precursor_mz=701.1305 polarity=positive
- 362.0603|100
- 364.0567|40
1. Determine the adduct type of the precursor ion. [2M+Na]+
2. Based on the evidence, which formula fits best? C16H18ClNO3S
3. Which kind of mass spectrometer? Bruker timsTOF Pro 2
4. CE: 20/40/60 eV combined
5. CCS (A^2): 252.0
